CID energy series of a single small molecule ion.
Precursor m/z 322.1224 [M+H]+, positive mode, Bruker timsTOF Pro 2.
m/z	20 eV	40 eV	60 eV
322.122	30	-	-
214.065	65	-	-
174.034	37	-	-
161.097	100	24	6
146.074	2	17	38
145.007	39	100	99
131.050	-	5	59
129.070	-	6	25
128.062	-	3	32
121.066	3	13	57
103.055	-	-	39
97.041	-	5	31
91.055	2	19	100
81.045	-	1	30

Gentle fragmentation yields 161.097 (C11H13O+) as the main ion, while stronger fragmentation makes 91.055 (C7H7+) the main ion.
- What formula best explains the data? C15H19N3O3S
- Compound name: 4-{[3-(2-methoxyphenyl)pyrrolidin-1-yl]sulfonyl}-5-methyl-1H-pyrazole
- Write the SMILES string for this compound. COc1ccccc1C1CCN(S(=O)(=O)c2cn[nH]c2C)C1
